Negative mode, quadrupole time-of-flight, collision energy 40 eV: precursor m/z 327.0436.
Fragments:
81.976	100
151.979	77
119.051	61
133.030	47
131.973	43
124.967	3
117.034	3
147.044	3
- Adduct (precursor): [M-H]-
- Formula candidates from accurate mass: C14H14FO6P (-1.0 ppm), C14H14F2N2OS2 (-2.1 ppm), C14H11F3N2O2S (+4.7 ppm); 103 CHNOPSFCl formulas within 10 ppm
- What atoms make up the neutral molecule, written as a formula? C14H11F3N2O2S
- Translate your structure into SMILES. O=C(NCc1nc(C(F)(F)F)cs1)C1COc2ccccc21
